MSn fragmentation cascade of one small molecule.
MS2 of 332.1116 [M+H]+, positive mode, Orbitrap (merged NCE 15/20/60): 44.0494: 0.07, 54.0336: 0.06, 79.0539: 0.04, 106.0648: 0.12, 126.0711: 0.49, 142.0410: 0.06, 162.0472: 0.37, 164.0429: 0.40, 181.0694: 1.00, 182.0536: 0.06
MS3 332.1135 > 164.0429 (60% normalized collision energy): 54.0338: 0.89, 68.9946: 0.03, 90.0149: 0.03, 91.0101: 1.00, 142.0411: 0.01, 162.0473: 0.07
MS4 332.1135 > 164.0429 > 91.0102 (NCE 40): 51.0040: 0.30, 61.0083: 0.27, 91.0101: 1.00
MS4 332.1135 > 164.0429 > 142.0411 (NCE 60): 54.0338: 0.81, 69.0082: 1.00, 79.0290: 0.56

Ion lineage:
C13H14F4N5O+ -(C8H9FN2O)-> C5H5F3N3+
Give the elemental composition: C13H13F4N5O. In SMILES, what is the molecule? Cc1cccc(NC(=O)NC(C)c2nc(C(F)(F)F)n[nH]2)c1F.
